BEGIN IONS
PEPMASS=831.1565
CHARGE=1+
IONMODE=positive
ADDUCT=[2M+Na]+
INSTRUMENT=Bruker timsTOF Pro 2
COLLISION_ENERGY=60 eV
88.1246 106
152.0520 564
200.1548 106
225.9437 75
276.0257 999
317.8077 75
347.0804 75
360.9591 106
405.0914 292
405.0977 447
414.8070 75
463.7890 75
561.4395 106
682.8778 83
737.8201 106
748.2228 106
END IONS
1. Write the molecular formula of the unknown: C17H19F3N2O2S2
2. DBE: 8
3. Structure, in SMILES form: Cc1nc2c(s1)C(N(C)S(=O)(=O)c1ccc(C(F)(F)F)c(C)c1)CCC2
